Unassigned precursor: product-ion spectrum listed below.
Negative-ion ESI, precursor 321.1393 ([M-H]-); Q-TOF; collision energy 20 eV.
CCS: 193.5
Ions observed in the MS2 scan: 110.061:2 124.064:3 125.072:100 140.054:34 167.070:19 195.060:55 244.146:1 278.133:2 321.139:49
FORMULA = C15H22N4O2S
SMILES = CC(C)c1cc(NC(=O)NCc2nc(C(C)(C)C)cs2)no1
